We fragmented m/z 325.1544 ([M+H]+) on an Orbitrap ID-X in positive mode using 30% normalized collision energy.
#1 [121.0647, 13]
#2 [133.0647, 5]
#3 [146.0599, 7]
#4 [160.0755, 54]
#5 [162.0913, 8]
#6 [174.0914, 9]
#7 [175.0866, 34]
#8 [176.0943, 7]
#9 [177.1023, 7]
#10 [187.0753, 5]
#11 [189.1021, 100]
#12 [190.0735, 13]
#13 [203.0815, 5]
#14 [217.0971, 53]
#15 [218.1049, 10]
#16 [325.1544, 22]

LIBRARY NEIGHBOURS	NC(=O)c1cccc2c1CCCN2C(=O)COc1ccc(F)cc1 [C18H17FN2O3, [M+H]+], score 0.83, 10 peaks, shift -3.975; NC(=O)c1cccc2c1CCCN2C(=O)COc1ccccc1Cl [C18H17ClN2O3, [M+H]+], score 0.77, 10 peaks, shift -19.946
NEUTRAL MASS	324.1474
FORMULA	C19H20N2O3
FRAGMENTS	217.0971 C12H13N2O2+; 189.1021 C11H13N2O+; 175.0866 C10H11N2O+; 160.0755 C10H10NO+; 121.0647 C8H9O+
SMILES	c1ccc(C)c2c1C(=NNC(=O)COc1ccc(C)cc1)CCO2
